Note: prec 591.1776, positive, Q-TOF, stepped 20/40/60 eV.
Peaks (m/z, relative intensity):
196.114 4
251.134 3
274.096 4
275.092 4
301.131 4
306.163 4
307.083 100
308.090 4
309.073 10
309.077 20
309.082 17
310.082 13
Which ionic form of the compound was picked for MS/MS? [2M+Na]+
Determine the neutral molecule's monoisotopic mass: 284.0928
Deduce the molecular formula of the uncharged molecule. C13H17ClN2O3
Functional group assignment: amide; benzene ring; aryl chloride
Structure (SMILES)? c1cc(OCC(=O)NC(C)C(=O)NC)c(C)cc1Cl
